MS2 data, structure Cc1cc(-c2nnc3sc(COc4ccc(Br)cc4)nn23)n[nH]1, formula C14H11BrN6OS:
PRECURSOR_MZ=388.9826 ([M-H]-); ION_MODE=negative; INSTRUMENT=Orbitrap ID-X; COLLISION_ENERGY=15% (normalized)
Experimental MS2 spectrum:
57.9752 16
170.9450 6
179.0268 12
180.0347 21
205.0300 20
217.0302 20
218.0381 100
388.9850 16 C14H10BrN6OS-
